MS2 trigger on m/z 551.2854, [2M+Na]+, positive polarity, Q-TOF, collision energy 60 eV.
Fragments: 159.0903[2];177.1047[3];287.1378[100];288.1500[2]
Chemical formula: C14H20N2O3. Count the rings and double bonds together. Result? 6. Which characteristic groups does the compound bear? amide, morpholine. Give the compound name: 9-(2-ethyl-1,3-oxazole-4-carbonyl)-6-oxa-9-azaspiro[4.5]decane. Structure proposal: CCc1nc(C(=O)N2CCOC3(CCCC3)C2)co1.
